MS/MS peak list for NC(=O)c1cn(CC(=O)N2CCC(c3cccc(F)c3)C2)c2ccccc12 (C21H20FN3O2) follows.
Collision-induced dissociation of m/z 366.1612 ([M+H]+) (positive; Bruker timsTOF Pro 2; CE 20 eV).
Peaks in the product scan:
m/z	RA	Annotation
130.066	26	C9H8N+
132.081	6	C9H10N+
323.156	100	C20H20FN2O+
349.135	29	C21H18FN2O2+
366.161	46	C21H21FN3O2+
CCS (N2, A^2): 189.0
